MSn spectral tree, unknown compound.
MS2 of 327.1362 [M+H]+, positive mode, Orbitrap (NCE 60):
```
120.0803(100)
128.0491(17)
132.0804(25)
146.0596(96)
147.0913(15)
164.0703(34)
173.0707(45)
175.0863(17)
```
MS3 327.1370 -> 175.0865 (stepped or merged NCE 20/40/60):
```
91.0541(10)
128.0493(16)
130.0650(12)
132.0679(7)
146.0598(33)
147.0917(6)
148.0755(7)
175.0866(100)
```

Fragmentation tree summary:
C15H23N2O4S+ -(C5H12O3S)-> C10H11N2O+
{"formula": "C15H22N2O4S", "smiles": "CCCS(=O)(=O)N1CCc2ccc(NC(=O)OCC)cc2C1"}
